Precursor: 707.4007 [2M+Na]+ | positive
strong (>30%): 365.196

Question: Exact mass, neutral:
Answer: 342.2056
Question: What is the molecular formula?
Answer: C19H26N4O2
Question: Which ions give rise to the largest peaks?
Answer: 365.196 C19H26N4NaO2+
Question: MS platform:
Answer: Bruker timsTOF Pro 2
Question: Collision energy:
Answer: 20 eV
Question: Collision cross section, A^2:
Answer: 260.6
